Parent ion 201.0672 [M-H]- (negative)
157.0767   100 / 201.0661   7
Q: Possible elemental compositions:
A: C11H10N2O2 (+1.2 ppm), C6H13F3N2S (-3.4 ppm), C8H11FN2O3 (-4.4 ppm); 4 CHNOPSFCl formulas within 5 ppm
Q: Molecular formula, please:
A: C11H10N2O2
Q: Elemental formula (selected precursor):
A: C11H9N2O2-
Q: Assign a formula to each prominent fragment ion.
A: 157.0767 C10H9N2-
Q: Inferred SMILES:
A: Cc1nnc2ccc(C(=O)O)cc2c1C
Q: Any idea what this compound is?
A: 3,4-dimethylcinnoline-6-carboxylic acid
Q: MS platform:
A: Orbitrap ID-X, MSn scans merged into one pseudo-MS2
Q: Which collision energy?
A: NCE 20/30/40/60 merged
